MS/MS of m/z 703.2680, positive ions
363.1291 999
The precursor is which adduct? [2M+Na]+
Anyone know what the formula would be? C17H19F3N2O2
Which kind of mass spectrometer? Bruker timsTOF Pro 2
Energy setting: 20/40/60 eV combined
CCS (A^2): 248.8
